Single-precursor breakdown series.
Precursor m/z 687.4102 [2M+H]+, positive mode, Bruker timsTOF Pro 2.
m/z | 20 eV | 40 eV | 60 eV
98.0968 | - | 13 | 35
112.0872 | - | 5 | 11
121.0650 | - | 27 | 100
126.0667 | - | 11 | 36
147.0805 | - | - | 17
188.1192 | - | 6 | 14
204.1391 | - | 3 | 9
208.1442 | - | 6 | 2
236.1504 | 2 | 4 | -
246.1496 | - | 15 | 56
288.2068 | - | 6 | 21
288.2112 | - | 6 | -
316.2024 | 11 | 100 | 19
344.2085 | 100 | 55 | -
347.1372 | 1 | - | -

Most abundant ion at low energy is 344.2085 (C18H26N5O2+); at high energy it is 121.0650 (C8H9O+).
Q: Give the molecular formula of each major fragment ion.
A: 344.2085 C18H26N5O2+; 246.1496 C15H20NO2+; 147.0805 C10H11O+; 121.0650 C8H9O+; 98.0968 C6H12N+
Q: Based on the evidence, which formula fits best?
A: C18H25N5O2
Q: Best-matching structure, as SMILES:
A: CCc1nnnn1CC(=O)N1CCCCCC1c1ccc(OC)cc1
